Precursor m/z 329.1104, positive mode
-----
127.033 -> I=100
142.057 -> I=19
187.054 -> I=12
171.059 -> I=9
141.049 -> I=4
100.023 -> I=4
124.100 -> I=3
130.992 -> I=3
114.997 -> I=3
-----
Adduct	[M+H]+
Candidate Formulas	C13H20N4O2S2 (+1.1 ppm), C10H18F2N4O4S (+4.4 ppm), C14H23Cl2FO3 (+7.0 ppm); 73 CHNOPSFCl formulas within 10 ppm
Formula	C13H20N4O2S2
Smiles	CC(C)Cn1cnc(S(=O)(=O)Nc2ncc(C(C)C)s2)c1
Name	1-(2-methylpropyl)-N-[5-(propan-2-yl)-1,3-thiazol-2-yl]-1H-imidazole-4-sulfonamide
Instrument	Bruker timsTOF Pro 2
Collision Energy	40 eV
Ccs	179.6
